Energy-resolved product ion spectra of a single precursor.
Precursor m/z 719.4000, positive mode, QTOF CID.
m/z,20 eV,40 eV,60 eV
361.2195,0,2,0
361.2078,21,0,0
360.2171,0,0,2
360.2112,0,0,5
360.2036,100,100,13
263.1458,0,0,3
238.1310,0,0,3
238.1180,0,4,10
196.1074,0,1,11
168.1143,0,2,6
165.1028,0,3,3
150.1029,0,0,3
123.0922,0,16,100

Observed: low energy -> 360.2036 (C18H26N5O3+) base peak; high energy -> 123.0922 (C7H11N2+) base peak.
- Name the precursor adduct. [2M+H]+
- For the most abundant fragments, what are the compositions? 360.2036 C18H26N5O3+; 238.1180 C11H16N3O3+; 196.1074 C9H14N3O2+; 123.0922 C7H11N2+
- Formula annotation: C18H25N5O3
- Candidate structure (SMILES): C1(OCc2nc(C3CC3)no2)CN(C(=O)CC(C)c2c(C)n[nH]c2C)C1
- Structure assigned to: 1-{3-[(3-cyclopropyl-1,2,4-oxadiazol-5-yl)methoxy]azetidin-1-yl}-3-(3,5-dimethyl-1H-pyrazol-4-yl)butan-1-one
